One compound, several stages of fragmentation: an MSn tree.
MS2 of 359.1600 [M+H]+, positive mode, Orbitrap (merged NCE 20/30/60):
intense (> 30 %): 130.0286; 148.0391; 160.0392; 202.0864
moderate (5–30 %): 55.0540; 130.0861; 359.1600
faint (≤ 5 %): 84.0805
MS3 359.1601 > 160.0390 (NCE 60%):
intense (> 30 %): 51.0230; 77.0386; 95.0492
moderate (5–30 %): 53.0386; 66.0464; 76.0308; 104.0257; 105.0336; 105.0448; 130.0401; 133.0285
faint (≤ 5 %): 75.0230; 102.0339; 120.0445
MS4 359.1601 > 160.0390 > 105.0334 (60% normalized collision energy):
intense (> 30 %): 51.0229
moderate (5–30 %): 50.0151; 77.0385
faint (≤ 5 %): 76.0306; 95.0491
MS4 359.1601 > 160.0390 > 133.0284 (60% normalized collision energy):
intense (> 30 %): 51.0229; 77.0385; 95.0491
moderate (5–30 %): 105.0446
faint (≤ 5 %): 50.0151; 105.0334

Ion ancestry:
C19H23N2O5+ -(C10H17NO3)-> C9H6NO2+ -(C2HNO)-> C7H5O+
C19H23N2O5+ -(C10H17NO3)-> C9H6NO2+ -(CHN)-> C8H5O2+
Formula: C19H22N2O5
Smiles: CC(C)C(C(=O)N1CCC(C)(C(=O)O)C1)N1C(=O)c2ccccc2C1=O
